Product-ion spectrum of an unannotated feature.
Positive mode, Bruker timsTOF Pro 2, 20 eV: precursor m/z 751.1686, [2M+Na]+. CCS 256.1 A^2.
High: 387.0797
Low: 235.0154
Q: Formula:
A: C17H17FN2O4S
Q: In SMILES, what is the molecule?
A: COc1ccc(C(C)NS(=O)(=O)Cc2noc3ccccc23)cc1F
